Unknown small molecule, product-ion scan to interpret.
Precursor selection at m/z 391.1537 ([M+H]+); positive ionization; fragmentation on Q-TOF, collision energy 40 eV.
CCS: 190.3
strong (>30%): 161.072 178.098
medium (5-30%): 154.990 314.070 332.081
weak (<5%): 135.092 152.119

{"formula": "C19H23ClN4O3", "smiles": "CC(C)NC(=O)c1cnn2c1CC(CNC(=O)c1cc(Cl)ccc1O)CC2"}
